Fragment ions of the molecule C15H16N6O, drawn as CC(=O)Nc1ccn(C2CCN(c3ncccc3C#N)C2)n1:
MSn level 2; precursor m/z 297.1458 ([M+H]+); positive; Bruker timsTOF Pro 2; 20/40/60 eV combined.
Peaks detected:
103.030 / 62 [C6H3N2+]
108.056 / 10 [C5H6N3+]
132.056 / 10 [C7H6N3+]
144.058 / 11
145.077 / 17 [C9H9N2+]
155.061 / 40 [C10H7N2+]
157.064 / 17
170.072 / 9 [C10H8N3+]
172.087 / 91 [C10H10N3+]
255.136 / 100 [C13H15N6+]
279.135 / 13 [C15H15N6+]
297.146 / 44 [C15H17N6O+]
